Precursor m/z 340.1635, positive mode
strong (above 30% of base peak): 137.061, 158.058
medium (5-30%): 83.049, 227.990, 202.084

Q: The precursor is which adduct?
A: [M+Na]+
Q: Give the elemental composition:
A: C17H23N3O3
Q: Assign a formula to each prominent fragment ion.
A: 158.058 C8H9NNaO+, 137.061 C8H9O2+, 83.049 C5H7O+
Q: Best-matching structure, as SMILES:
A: C1CCCC1c1noc(C(C)NC(=O)c2oc(CC)cc2C)n1
Q: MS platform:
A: Bruker timsTOF Pro 2
Q: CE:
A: 40 eV
